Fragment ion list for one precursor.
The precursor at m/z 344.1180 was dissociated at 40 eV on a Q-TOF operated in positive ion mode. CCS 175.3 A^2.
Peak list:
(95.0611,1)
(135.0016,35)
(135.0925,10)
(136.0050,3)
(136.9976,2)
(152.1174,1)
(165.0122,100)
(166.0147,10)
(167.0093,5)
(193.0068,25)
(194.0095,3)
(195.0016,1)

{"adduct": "[M+H]+", "neutral_mass": "343.1103", "precursor_ion": "C16H18N5O2S+", "fragments": "193.0068 C8H5N2O2S+, 165.0122 C7H5N2OS+, 135.0016 C6H3N2S+", "formula": "C16H17N5O2S", "rdbe": "11", "groups": "amide, pyrrolidine, thiophene, pyrazole, pyrimidine", "smiles": "c12ccsc1ncn(CC(=O)N1CCCC1c1cnn(C)c1)c2=O", "name": "3-{2-[2-(1-methyl-1H-pyrazol-4-yl)pyrrolidin-1-yl]-2-oxoethyl}-3H,4H-thieno[2,3-d]pyrimidin-4-one"}
